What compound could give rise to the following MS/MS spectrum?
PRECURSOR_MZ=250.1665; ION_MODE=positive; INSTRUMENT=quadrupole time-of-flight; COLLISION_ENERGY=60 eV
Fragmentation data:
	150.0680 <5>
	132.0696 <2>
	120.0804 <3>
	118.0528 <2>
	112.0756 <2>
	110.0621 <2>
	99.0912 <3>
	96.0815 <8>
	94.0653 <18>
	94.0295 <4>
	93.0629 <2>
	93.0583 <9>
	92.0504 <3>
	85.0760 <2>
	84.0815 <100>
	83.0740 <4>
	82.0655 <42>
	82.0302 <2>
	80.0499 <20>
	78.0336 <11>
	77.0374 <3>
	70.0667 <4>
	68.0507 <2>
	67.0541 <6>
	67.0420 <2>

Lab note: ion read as [M+H]+, so M = 250.1665 - 1.0073 = 249.1592 Da.
6 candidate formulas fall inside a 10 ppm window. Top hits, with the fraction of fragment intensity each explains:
C12H19N5O +1.1 ppm, 98%
C9H20FN5O2 -3.5 ppm, 74%
C10H24N3O2P -5.6 ppm, 73%
Most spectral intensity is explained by C12H19N5O; it sits at +1.1 ppm with RDBE 6.
Taking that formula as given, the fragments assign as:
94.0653 C6H8N+, loss of C6H12N4O
84.0815 C5H10N+, loss of C7H10N4O; tetrahydropyridinium (piperidine type)
82.0655 C5H8N+, loss of C7H12N4O
80.0499 C5H6N+, loss of C7H14N4O
78.0336 C5H4N+, loss of C7H16N4O
Candidate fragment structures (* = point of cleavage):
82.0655 *C1CCCN(*)C1
80.0499 *C1CCCN(*)C1
In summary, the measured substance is NC1CCCN(C(=O)Cn2cc(C3CC3)nn2)C1, of composition C12H19N5O.
